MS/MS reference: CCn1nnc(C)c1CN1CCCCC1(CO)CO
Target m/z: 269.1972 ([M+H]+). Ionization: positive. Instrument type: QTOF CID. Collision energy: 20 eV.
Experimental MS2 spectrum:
strong (>30%): 124.0874 269.1977
medium (5-30%): 96.0561 112.0875 128.1077 158.1180
weak (<5%): 144.1023 146.1180 196.1335
